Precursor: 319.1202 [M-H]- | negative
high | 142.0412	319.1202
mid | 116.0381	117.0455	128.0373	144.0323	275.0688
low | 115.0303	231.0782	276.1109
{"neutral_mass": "320.1273", "candidate_formulas": "C18H16N4O2 (+0.5 ppm), C13H19F3N4S (-2.4 ppm), C9H22ClFN4O5 (+3.8 ppm), C8H22FN4O6P (+4.3 ppm), C11H13FN10O (+5.3 ppm); 50 CHNOPSFCl formulas within 10 ppm", "formula": "C18H16N4O2", "precursor_ion": "C18H15N4O2-", "fragments": "144.0323 C8H4N2O-; 142.0412 C8H4N3-; 116.0381 C7H4N2-", "smiles": "O=C1NCCN(C(=O)c2c[nH]c3ncccc23)C1c1ccccc1", "instrument": "Bruker timsTOF Pro 2", "collision_energy": "20/40/60 eV combined", "ccs": "178.3"}
